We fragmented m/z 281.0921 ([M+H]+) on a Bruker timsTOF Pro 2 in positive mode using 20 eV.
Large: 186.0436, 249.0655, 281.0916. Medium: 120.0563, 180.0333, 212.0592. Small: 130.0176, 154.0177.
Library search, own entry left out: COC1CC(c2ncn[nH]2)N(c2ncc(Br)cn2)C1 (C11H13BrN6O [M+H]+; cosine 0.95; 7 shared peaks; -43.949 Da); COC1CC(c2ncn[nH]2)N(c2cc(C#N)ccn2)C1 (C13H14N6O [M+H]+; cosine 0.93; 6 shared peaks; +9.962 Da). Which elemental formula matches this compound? C11H13ClN6O. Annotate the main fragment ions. 249.0655 C10H10ClN6+; 212.0592 C9H11ClN3O+; 186.0436 C7H9ClN3O+; 180.0333 C8H7ClN3+; 154.0177 C6H5ClN3+; 120.0563 C6H6N3+. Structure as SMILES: COC1CC(c2ncn[nH]2)N(c2ncc(Cl)cn2)C1. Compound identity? 5-chloro-2-[(2S,4R)-4-methoxy-2-(1H-1,2,4-triazol-5-yl)pyrrolidin-1-yl]pyrimidine.
